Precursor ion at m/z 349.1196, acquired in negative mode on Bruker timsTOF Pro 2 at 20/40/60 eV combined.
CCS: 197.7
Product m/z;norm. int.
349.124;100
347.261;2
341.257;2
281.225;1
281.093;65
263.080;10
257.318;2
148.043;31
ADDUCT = [M-H]-
CANDIDATE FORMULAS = C20H18N2O4 (+0.6 ppm), C18H23O5P (-4.1 ppm), C10H24FN2O8P (+4.1 ppm), C8H15F5N8O2 (+8.7 ppm), C17H28Cl2OS (+8.8 ppm); 88 CHNOPSFCl formulas within 10 ppm
FORMULA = C20H18N2O4
FRAGMENTS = 148.043 C8H6NO2-
SMILES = c1c(C(=O)Nc2ccc(C)cc2O)ccc(C)c1NC(=O)c1ccco1
